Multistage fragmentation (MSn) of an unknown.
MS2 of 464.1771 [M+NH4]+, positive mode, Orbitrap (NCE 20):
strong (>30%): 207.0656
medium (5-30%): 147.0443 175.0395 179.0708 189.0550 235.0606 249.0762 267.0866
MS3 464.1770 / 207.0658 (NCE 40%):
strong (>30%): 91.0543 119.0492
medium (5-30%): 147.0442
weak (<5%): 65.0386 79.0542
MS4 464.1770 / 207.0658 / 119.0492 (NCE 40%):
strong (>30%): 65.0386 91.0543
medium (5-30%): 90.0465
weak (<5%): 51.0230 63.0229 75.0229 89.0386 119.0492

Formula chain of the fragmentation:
C19H30NO12+, minus C8H19NO8 gives C11H11O4+, minus C3H4O3 gives C8H7O+
1. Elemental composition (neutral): C19H26O12
2. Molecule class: Lipids and lipid-like molecules > Prenol lipids > Terpene glycosides
3. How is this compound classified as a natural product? Terpenoids; Monoterpenoids
4. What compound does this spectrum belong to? Daphylloside
5. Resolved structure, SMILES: COC(=O)C1=COC(OC2OC(CO)C(O)C(O)C2O)C2C(COC(C)=O)=CC(O)C12
